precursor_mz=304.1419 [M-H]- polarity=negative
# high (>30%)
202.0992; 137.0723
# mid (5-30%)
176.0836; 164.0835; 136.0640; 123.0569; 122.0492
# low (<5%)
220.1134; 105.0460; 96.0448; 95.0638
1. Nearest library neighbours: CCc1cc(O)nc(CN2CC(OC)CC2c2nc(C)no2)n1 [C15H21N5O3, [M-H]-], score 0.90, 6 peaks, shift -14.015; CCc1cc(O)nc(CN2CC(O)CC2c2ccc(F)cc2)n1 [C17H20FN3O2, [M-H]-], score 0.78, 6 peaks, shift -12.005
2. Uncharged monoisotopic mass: 305.1488
3. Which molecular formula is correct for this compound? C14H19N5O3
4. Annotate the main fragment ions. 202.0992 C11H12N3O-; 164.0835 C8H10N3O-; 137.0723 C7H9N2O-
5. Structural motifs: alcohol, tertiary amine, pyrrolidine, pyrimidine
6. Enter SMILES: CCc1cc(O)nc(CN2CC(O)CC2c2nc(C)no2)n1
7. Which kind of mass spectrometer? Bruker timsTOF Pro 2
8. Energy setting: 40 eV
9. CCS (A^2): 177.3
